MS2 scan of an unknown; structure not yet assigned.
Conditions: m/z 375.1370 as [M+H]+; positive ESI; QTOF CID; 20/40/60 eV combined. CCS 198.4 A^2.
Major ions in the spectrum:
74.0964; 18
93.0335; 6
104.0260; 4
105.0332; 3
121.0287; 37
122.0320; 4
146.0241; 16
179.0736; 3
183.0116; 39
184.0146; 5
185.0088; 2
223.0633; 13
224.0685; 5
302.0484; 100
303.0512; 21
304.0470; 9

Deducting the [M+H]+ adduct from the precursor gives 375.1370 - 1.0073 = 374.1297 Da.
The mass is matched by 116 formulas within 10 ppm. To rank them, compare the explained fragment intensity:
C19H22N2O4S -0.8 ppm, 89%
C12H17ClF2N10 +0.8 ppm, 88%
C20H15FN6O +1.6 ppm, 87%
C13H23N6O3PS +1.9 ppm, 87%
C16H20F2N2O6 +2.1 ppm, 87%
The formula C19H22N2O4S best accounts for the observed fragments, at -0.8 ppm and RDBE 10.
How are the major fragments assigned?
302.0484 C15H12NO4S+, loss of C4H11N
223.0633 C14H9NO2+, loss of C5H14NO2S
183.0116 C8H7O3S+, loss of C11H16N2O
146.0241 C8H4NO2+, loss of C11H19NO2S
104.0260 C7H4O+, loss of C12H19N2O3S
74.0964 C4H12N+, loss of C15H11NO4S
In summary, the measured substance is O=S(C)(=O)c1ccc(C(=O)Nc2ccccc2C(=O)NCC(C)C)cc1, of composition C19H22N2O4S.
